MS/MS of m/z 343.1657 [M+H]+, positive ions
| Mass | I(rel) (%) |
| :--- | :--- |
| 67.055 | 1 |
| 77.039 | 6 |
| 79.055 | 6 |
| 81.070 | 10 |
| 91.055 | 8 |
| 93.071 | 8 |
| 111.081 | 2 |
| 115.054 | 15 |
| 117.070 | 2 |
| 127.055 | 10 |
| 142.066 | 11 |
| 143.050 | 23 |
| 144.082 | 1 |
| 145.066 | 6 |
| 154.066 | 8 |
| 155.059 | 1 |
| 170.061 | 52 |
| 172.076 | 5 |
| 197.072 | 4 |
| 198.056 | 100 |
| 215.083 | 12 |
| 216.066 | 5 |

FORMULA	C19H22N2O4
SMILES	O=C(NC1(CCO)CCOCC1)c1noc2c1CCc1ccccc1-2
INSTRUMENT	Bruker timsTOF Pro 2
COLLISION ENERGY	40 eV
